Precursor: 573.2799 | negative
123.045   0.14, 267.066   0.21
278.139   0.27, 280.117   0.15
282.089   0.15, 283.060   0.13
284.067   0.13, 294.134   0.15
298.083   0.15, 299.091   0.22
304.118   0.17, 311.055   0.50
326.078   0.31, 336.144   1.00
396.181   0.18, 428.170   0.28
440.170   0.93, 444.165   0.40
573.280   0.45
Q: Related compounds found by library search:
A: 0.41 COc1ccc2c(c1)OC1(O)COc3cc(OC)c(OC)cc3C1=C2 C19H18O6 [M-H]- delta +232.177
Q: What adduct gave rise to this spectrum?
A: [M-H]-
Q: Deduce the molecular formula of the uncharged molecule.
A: C30H42N2O9
Q: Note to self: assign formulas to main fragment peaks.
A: 444.165 C23H26NO8-, 440.170 C24H26NO7-, 428.170 C23H26NO7-, 336.144 C17H22NO6-, 326.078 C18H14O6-, 299.091 C17H15O5-, 278.139 C15H20NO4-, 267.066 C16H11O4-
Q: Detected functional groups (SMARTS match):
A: amide, ketone, phenol, methoxy, tertiary amine, benzene ring, morpholine
Q: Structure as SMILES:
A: C1CN(CCOc2ccc(C(=O)c3c(O)cc(O)c(CC)c3CC(=O)N(CCOC)CCOC)cc2OC)CCO1
Q: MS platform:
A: Orbitrap ID-X
Q: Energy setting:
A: NCE 45%
